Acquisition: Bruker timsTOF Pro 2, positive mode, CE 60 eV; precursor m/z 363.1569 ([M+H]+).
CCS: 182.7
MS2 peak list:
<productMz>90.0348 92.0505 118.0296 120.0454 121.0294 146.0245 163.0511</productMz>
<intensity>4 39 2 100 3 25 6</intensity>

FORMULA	C19H18N6O2
SMILES	NC(=O)Nc1ccc(C(=O)N2CC(n3cc(-c4ccccc4)nn3)C2)cc1
